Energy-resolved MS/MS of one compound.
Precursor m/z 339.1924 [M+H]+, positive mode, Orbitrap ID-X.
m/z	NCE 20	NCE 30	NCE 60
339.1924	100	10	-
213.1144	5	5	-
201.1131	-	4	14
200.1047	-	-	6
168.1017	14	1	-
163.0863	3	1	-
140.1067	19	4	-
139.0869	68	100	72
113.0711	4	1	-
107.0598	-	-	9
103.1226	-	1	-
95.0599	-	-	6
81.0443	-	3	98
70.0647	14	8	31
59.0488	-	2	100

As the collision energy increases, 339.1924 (C18H23N6O+) gives way to 59.0488 (C3H7O+) as the dominant ion.
FORMULA: C18H22N6O
SMILES: COCCn1cc(CNc2nc(-c3cccnc3)nc(C)c2C)cn1
